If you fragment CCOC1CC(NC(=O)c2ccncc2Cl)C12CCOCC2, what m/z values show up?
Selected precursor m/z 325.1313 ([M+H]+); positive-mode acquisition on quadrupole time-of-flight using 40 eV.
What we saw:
{"mz": [119.0607,155.0374,157.0169,114.0109,128.0266,139.9901,183.0326,113.0030,93.0705], "RelativeIntensity": [100,57,19,18,12,11,7,6,2]}
CCS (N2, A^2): 185.3
